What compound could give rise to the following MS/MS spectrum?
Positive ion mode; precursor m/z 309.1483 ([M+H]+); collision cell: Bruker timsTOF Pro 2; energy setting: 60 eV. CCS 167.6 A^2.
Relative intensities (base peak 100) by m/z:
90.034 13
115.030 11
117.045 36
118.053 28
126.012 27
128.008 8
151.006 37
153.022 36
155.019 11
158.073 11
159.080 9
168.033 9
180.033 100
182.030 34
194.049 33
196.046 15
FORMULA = C15H21ClN4O
SMILES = Cc1c(Cl)cnc(N2CCCN(C(C)CO)CC2)c1C#N
